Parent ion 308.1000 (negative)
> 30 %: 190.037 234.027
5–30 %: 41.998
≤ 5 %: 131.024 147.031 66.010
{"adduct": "[M-H]-", "candidate_formulas": "C12H15N5O5 (-0.1 ppm), C8H11F4N9 (-0.3 ppm), C13H19N5S2 (-2.9 ppm); 20 CHNOPSFCl formulas within 5 ppm", "formula": "C12H15N5O5", "smiles": "n1c(NC(=O)OC(C)(C)C)[nH]c2c(ncn2CC(=O)O)c1=O", "instrument": "Orbitrap ID-X, MSn scans merged into one pseudo-MS2", "collision_energy": "stepped or merged NCE 15/20/40/60"}
